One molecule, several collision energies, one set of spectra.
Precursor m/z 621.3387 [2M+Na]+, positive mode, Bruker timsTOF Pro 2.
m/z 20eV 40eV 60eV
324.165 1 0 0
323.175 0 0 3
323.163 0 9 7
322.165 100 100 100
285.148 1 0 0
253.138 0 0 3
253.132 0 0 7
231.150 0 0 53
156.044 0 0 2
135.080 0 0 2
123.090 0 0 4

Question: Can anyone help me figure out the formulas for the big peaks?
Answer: 322.165 C16H21N5NaO+, 231.150 C14H19N2O+
Question: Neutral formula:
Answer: C16H21N5O
Question: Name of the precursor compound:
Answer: 3-({2-[(1H-1,2,3-triazol-1-yl)methyl]piperidin-1-yl}methyl)benzamide
Question: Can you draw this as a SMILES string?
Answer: NC(=O)c1cccc(CN2CCCCC2Cn2ccnn2)c1
